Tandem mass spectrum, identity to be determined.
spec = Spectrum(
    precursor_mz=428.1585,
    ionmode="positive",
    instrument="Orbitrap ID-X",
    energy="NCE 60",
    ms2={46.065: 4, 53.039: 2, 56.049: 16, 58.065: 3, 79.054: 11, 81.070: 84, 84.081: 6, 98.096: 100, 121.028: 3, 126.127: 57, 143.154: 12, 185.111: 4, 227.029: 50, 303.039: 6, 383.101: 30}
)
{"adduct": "[M+H]+", "neutral_mass": "427.1517", "precursor_ion": "C18H24F6N3S+", "fragments": "383.101 C16H17F6N2S+; 227.029 C9H5F6+; 126.127 C8H16N+; 98.096 C6H12N+; 81.070 C6H9+", "neutral_losses": "C2H7N (dimethylamine or ethylamine) to 383.101", "formula": "C18H23F6N3S", "rdbe": "6", "groups": "tertiary amine, benzene ring, trifluoromethyl", "smiles": "CN(C)C1CCCCC1NC(=S)NCc1cc(C(F)(F)F)cc(C(F)(F)F)c1", "name": "1-(3,5-Bis(trifluoromethyl)benzyl)-3-((1S,2S)-2-(dimethylamino)cyclohexyl)thiourea"}
